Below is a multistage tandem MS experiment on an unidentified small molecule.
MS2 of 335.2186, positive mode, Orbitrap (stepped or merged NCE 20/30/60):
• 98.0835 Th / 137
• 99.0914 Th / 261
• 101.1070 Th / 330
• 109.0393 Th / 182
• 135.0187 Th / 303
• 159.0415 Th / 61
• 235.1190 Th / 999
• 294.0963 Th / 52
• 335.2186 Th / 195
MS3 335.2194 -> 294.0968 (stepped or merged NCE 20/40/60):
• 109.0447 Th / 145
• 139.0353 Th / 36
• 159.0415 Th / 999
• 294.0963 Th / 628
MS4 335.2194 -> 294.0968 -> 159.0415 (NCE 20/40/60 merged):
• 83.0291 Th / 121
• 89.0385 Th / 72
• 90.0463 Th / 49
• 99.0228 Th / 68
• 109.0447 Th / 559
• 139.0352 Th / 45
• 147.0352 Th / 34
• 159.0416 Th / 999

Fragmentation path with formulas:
C16H27N6O2+ -(CH15N)-> C15H12N5O2+ -(C7H7N2O)-> C8H5N3O+
Adduct	[M+H]+
Formula	C16H26N6O2
Smiles	CN1CCN(C(=O)Cc2[nH]ncc2C(=O)N2CCN(C)CC2)CC1
Name	1-(4-methylpiperazin-1-yl)-2-[4-(4-methylpiperazine-1-carbonyl)-1H-pyrazol-5-yl]ethan-1-one
